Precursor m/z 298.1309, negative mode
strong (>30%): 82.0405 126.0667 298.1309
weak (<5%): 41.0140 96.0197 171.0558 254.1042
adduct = [M-H]-
candidate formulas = C15H17N5O2 (-0.2 ppm), C11H22FNO7 (+0.5 ppm), C10H20F3N5S (-3.3 ppm), C10H17F4N5O (+4.2 ppm); 12 CHNOPSFCl formulas within 5 ppm
formula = C15H17N5O2
fragments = 126.0667 C5H8N3O-; 82.0405 C3H4N3-
smiles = c1ccc2nc(CCn3cc(CC(C)O)nn3)[nH]c(=O)c2c1
instrument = Orbitrap ID-X
collision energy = NCE 20/30/60 merged
